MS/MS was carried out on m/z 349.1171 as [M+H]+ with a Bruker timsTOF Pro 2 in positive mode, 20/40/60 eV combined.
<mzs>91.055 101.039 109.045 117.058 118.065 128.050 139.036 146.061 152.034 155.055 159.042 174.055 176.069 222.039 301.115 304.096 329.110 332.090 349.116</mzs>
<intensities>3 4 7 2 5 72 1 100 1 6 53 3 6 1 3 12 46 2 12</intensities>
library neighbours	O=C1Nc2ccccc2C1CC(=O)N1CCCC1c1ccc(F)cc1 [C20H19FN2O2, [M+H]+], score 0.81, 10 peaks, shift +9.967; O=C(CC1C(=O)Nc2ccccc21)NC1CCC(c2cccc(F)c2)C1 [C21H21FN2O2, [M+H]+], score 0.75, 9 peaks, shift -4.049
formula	C18H15F3N2O2
fragments	329.110 C18H15F2N2O2+, 304.096 C17H13F3NO+, 159.042 C8H6F3+, 146.061 C9H8NO+, 128.050 C9H6N+
groups	amide; lactam; benzene ring; trifluoromethyl
smiles	O=C1CC(C(=O)NCc2ccc(C(F)(F)F)cc2)c2ccccc2N1
